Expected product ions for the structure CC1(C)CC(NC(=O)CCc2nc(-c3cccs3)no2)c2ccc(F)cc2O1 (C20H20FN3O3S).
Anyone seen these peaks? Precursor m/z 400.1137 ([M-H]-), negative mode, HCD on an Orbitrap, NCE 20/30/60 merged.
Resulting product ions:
**LESS ABUNDANT (5–30 %)** 111.025 [C6H4FO-],192.046,301.044
**ABUNDANT (> 30 %)** 41.998 [CNO-],136.021 [C7H3FNO-],138.036 [C7H5FNO-],344.051 [C16H11FN3O3S-],400.114 [C20H19FN3O3S-]
